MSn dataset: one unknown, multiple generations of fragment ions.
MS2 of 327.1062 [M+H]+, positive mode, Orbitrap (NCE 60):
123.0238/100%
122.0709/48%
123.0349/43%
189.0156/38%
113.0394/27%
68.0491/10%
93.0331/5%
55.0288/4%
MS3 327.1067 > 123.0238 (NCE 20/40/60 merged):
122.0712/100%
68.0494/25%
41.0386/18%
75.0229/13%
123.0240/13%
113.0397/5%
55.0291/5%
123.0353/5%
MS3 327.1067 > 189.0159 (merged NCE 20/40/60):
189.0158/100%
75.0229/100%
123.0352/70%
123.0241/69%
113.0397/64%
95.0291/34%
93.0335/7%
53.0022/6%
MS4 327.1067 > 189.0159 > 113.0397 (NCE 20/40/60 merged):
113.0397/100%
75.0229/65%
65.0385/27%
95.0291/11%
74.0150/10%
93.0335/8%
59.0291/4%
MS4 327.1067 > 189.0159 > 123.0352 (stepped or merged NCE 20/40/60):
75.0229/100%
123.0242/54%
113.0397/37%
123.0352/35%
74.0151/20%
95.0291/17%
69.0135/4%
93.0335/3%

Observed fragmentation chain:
C14H14F3N4O2+ -(C7H10F2N4O)-> C7H4FO+
C14H14F3N4O2+ -(C6H10N4)-> C8H4F3O2+
1. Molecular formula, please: C14H13F3N4O2
2. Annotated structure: c1nc2n(n1)CCCC2NC(=O)c1ccccc1OC(F)(F)F
